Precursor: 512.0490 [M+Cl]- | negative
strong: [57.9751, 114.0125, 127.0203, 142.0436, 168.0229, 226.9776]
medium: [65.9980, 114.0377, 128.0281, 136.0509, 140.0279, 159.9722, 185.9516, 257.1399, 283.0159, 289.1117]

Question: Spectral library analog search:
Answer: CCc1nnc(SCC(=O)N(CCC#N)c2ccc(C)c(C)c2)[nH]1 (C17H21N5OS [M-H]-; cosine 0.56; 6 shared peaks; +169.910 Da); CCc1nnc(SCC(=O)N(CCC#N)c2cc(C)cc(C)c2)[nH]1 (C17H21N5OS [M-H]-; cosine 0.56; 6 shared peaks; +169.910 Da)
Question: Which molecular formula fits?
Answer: C21H21Cl2N5O2S
Question: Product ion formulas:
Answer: 168.0229 C8H7ClNO-; 114.0125 C3H4N3S-; 57.9751 CNS-
Question: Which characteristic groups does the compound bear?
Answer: amide, thioether, benzene ring, aryl chloride
Question: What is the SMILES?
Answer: CC(NC(=O)CSc1nnc(CC(=O)Nc2ccc(Cl)c(Cl)c2)n1C)c1ccccc1
Question: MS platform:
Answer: Orbitrap ID-X
Question: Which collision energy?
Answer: NCE 60%
